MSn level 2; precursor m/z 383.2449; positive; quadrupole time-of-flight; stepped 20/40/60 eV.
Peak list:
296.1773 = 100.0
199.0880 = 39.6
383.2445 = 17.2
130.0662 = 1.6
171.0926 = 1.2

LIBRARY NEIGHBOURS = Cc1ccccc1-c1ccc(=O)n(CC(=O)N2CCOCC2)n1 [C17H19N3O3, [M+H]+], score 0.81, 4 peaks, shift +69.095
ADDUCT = [M+H]+
FORMULA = C22H30N4O2
PRECURSOR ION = C22H31N4O2+
SMILES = Cc1ccccc1-n1ncc(C(=O)N2CCCCC2CN2CCOCC2)c1C
